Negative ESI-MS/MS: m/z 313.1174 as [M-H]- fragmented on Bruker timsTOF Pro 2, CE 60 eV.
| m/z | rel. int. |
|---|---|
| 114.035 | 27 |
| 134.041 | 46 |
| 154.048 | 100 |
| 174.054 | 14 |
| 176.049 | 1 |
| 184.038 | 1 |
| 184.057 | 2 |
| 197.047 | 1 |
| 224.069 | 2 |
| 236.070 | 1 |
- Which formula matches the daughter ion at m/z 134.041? C8H5FN-
- Neutral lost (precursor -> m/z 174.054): C7H9NO2
- Proposed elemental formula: C15H17F3N2O2
- Detected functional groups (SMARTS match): amide, lactam, benzene ring, trifluoromethyl
- Propose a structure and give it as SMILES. c1(NC(=O)C2CCCCC(=O)N2)cccc(C(F)(F)F)c1C
